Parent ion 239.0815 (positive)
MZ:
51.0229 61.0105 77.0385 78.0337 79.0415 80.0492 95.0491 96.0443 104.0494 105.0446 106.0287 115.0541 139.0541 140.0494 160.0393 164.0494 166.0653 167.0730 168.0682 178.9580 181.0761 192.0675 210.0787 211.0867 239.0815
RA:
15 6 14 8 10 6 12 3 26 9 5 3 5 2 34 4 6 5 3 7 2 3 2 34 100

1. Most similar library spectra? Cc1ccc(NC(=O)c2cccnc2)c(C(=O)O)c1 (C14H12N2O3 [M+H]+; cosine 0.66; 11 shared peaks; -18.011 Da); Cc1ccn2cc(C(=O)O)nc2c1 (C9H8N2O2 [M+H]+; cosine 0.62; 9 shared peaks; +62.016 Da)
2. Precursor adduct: [M+H-H2O]+
3. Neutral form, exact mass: 256.0848
4. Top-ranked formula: C14H12N2O3
5. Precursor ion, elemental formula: C14H11N2O2+
6. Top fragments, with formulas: 211.0867 C13H11N2O+; 160.0393 C9H6NO2+; 104.0494 C7H6N+
7. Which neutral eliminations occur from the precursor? CO (carbon monoxide) to 211.0867
8. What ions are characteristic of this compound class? 77.0385 = phenyl
9. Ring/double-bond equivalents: 10
10. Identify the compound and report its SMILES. c1ccc(C)c(NC(=O)c2ccncc2)c1C(=O)O
11. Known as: 3-methyl-2-(pyridine-4-amido)benzoic acid
12. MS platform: Orbitrap ID-X, MSn scans merged into one pseudo-MS2
13. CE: NCE 20/40/60 merged
